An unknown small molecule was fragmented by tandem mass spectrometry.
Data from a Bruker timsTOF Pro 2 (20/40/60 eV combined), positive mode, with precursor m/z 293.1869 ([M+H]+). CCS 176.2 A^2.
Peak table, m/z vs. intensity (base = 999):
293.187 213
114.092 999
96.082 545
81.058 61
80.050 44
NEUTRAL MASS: 292.1787
PRECURSOR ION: C16H25N2O3+
FORMULA: C16H24N2O3
GROUPS: amide, alcohol, tertiary amine, benzene ring, pyrrolidine
SMILES: CCOc1cccc(CNC(=O)C2(C)CC(O)CN2C)c1
